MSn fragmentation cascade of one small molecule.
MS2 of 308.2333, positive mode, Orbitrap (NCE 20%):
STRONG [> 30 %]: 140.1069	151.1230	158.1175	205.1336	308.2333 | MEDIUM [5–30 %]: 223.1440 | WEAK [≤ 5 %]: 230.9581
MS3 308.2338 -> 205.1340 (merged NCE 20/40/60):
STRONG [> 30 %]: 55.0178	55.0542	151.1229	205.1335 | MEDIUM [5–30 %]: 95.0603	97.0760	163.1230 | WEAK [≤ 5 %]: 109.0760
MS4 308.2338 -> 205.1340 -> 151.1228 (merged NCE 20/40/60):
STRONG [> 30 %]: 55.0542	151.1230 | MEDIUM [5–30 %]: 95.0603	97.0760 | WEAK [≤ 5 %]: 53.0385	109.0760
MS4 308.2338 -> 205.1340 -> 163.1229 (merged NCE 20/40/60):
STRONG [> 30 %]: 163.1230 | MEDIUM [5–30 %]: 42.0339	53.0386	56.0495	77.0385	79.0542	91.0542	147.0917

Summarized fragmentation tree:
C17H30N3O2+ -(C5H13NO)-> C12H17N2O+ -(C3H2O)-> C9H15N2+
C17H30N3O2+ -(C5H13NO)-> C12H17N2O+ -(C2H2O)-> C10H15N2+
Adduct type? [M+H]+
Assigned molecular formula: C17H29N3O2
Write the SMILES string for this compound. C=C(C)Cc1c(C)nn(CCC(=O)NC(CO)C(C)C)c1C
